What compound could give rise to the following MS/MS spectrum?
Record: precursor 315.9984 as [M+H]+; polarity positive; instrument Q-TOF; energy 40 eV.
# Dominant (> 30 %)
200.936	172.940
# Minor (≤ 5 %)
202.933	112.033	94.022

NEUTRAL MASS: 314.9906
PRECURSOR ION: C12H12BrFNO3+
FRAGMENTS: 200.936 C7H3BrFO+; 172.940 C6H3BrF+
FORMULA: C12H11BrFNO3
RDBE: 7
GROUPS: carboxylic acid; amide; benzene ring; aryl fluoride; aryl bromide
NAME: 2-[1-(2-bromo-5-fluorophenyl)-N-cyclopropylformamido]acetic acid
SMILES: O=C(O)CN(C(=O)c1cc(F)ccc1Br)C1CC1
